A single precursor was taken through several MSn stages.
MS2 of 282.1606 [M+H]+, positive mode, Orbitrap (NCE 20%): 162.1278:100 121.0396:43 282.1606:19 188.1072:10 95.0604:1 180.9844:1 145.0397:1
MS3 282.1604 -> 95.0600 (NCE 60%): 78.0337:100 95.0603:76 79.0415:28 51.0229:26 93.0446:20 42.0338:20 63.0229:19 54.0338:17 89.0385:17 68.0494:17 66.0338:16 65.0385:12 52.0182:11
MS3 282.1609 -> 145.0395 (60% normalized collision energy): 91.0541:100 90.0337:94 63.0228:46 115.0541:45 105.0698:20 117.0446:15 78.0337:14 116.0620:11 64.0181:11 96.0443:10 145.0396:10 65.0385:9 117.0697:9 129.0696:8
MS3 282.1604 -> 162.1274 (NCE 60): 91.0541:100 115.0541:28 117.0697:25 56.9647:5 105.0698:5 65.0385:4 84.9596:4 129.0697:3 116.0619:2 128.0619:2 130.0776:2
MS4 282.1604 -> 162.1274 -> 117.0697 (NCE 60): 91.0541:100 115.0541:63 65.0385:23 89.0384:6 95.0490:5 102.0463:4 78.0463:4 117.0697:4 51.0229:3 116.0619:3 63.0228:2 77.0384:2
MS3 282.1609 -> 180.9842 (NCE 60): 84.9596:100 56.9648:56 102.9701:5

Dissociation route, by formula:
C17H20N3O+ -(C12H13NO)-> C5H7N2+
C17H20N3O+ -(C9H15N)-> C8H5N2O+
C17H20N3O+ -(C6H4N2O)-> C11H16N+ -(C2H7N)-> C9H9+
- State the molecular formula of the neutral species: C17H19N3O
- Structure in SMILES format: O=C(Nc1ccncc1)N1CCCCC1c1ccccc1
